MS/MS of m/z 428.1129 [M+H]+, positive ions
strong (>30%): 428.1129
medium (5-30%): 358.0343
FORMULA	C18H25N3O3S3
RDBE	8
SMILES	CCC(C)(C)NS(=O)(=O)c1cc(-c2nc(C)c(C(=O)N3CCCC3)s2)cs1
NAME	4-[4-METHYL-5-(PYRROLIDINE-1-CARBONYL)-1,3-THIAZOL-2-YL]-N-(2-METHYLBUTAN-2-YL)THIOPHENE-2-SULFONAMIDE
INSTRUMENT	Orbitrap ID-X
COLLISION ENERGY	20% (normalized)
